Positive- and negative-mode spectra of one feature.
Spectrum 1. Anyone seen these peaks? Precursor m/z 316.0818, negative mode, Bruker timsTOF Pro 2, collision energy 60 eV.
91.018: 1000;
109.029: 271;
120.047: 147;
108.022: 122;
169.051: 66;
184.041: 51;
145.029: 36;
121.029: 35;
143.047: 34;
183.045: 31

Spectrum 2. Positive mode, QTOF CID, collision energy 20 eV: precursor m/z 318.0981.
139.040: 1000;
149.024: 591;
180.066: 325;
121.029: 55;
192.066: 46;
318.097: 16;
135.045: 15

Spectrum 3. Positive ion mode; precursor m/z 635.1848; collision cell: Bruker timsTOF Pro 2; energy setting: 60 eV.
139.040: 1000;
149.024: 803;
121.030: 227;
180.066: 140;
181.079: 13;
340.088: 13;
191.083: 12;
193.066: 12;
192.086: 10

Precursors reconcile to 317.0891 from 316.0818 as [M-H]-; 317.0908 from 318.0981 as [M+H]+; 317.0888 from 635.1848 as [2M+H]+.
Which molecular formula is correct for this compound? C16H15NO6. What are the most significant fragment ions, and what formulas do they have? from the [2M+H]+ precursor, 180.066 C9H10NO3+, 149.024 C8H5O3+, 139.040 C7H7O3+, 121.030 C7H5O2+. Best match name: 5-{[1-(1,3-dioxaindan-4-yl)-N-methylformamido]methyl}-2-methylfuran-3-carboxylic acid. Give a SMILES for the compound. Cc1oc(CN(C)C(=O)c2cccc3c2OCO3)cc1C(=O)O.
